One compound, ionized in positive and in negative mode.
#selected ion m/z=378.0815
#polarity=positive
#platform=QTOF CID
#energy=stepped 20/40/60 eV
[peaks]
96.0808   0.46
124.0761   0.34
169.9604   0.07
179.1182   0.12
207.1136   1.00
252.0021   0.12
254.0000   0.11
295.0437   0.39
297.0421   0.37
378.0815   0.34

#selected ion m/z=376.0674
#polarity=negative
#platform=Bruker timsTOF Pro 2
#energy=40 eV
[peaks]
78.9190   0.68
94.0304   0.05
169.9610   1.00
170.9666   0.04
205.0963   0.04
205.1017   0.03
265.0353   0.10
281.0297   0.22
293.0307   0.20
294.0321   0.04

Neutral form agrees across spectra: 377.0742 from 378.0815 as [M+H]+, 377.0747 from 376.0674 as [M-H]-.
Q: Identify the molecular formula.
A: C17H20BrN3O2
Q: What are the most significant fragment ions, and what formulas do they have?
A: from the [M+H]+ precursor, 295.0437 C13H16BrN2O+; 207.1136 C11H15N2O2+; 179.1182 C10H15N2O+; 124.0761 C7H10NO+; 96.0808 C6H10N+
Q: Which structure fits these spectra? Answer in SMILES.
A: C#CCNC(=O)CN1CCC(C(=O)Nc2ccc(Br)cc2)CC1
